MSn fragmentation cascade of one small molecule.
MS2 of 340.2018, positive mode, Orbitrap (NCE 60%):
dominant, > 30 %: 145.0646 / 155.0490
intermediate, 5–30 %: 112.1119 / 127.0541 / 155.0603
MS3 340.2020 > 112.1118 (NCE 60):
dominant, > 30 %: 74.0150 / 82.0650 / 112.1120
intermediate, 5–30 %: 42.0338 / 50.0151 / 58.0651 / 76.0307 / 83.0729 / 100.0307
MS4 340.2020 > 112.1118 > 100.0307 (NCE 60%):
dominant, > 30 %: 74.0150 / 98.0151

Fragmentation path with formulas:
C20H26N3O2+ -(C13H12N2O2)-> C7H14N+
{"adduct": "[M+H]+", "formula": "C20H25N3O2", "smiles": "CN1CCC(CNC(=O)CNC(=O)c2ccc3ccccc3c2)CC1"}
